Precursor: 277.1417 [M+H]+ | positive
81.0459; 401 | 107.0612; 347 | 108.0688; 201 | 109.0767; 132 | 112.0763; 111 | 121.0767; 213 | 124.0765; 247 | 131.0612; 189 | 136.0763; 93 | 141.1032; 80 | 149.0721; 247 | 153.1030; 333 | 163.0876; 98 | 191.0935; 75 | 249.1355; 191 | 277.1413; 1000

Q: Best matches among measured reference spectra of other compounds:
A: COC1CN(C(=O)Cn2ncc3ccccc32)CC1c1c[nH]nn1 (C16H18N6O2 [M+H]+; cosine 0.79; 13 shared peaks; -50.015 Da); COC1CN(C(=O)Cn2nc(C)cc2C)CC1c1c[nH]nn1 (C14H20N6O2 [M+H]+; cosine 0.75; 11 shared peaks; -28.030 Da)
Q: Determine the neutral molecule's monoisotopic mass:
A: 276.1335
Q: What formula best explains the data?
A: C12H16N6O2
Q: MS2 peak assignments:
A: 191.0935 C9H11N4O+, 163.0876 C9H11N2O+, 149.0721 C8H9N2O+, 124.0765 C7H10NO+, 112.0763 C6H10NO+, 108.0688 C6H8N2+, 107.0612 C6H7N2+, 81.0459 C4H5N2+
Q: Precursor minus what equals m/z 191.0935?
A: C3H6N2O
Q: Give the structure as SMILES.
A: COC1CN(C(=O)Cn2cccn2)CC1c1c[nH]nn1
Q: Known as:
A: 1-[(3S,4S)-3-methoxy-4-(1H-1,2,3-triazol-4-yl)pyrrolidin-1-yl]-2-(1H-pyrazol-1-yl)ethan-1-one
Q: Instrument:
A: Bruker timsTOF Pro 2
Q: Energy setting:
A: 20 eV
Q: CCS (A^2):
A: 158.6
